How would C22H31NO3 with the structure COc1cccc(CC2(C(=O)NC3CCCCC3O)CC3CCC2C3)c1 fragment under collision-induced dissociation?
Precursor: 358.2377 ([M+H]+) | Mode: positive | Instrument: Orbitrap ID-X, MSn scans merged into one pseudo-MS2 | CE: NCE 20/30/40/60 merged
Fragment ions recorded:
#1 51.0229, 3% <C4H3+>
#2 65.0385, 10% <C5H5+>
#3 67.0541, 11% <C5H7+>
#4 78.0463, 21% <C6H6+>
#5 79.0542, 12% <C6H7+>
#6 81.0698, 18% <C6H9+>
#7 91.0542, 28% <C7H7+>
#8 93.0698, 4% <C7H9+>
#9 95.0491, 8% <C6H7O+>
#10 98.0963, 8% <C6H12N+>
#11 105.0699, 3% <C8H9+>
#12 107.0854, 4% <C8H11+>
#13 116.1068, 8% <C6H14NO+>
#14 121.0648, 88% <C8H9O+>
#15 135.0804, 6% <C9H11O+>
#16 147.0804, 13% <C10H11O+>
#17 159.0804, 3% <C11H11O+>
#18 173.0962, 6% <C12H13O+>
#19 215.1432, 100% <C15H19O+>
#20 358.2373, 14% <C22H32NO3+>
